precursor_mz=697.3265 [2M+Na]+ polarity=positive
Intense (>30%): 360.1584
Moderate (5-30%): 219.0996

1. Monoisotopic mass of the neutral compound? 337.1689
2. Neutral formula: C18H24FNO4
3. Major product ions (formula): 360.1584 C18H24FNNaO4+; 219.0996 C11H16NaO3+
4. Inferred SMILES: N(C(=O)C(C)(CC(=O)O)C1CCCCC1)c1cc(F)cc(OC)c1
5. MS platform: Bruker timsTOF Pro 2
6. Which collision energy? 40 eV
7. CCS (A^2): 262.7
